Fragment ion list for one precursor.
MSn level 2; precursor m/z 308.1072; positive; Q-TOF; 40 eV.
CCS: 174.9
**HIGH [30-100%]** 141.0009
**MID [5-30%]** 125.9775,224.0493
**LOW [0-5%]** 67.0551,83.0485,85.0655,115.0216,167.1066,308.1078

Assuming [M+H]+, what neutral mass results? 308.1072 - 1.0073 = 307.0999 Da.
Formula: C14H17N3O3S, +2.8 ppm, RDBE 8 (one of 47 candidates at 10 ppm).
Main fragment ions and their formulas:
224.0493 C9H10N3O2S+, loss of C5H8O
141.0009 C6H5O2S+, loss of C8H13N3O
115.0216 C5H7OS+, loss of C9H11N3O2
85.0655 C5H9O+, loss of C9H9N3O2S
These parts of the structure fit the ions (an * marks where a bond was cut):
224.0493 *n1cc(NC(=O)c2sccc2OC)cn1
141.0009 *C(=O)c1sccc1OC
115.0216 *c1sccc1OC
85.0655 *CC1CCCO1
Output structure COc1ccsc1C(=O)Nc1cnn(CC2CCCO2)c1, formula C14H17N3O3S.
